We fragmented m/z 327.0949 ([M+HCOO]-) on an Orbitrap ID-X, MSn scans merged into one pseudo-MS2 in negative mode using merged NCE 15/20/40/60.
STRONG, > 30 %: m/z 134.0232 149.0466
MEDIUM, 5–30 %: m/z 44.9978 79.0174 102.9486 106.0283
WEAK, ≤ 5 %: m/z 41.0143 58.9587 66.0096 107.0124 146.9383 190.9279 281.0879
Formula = C11H14N4O5
Smiles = Cn1cnc2c(ncn2C2OC(CO)C(O)C2O)c1=O
Name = 1-Methylinosine
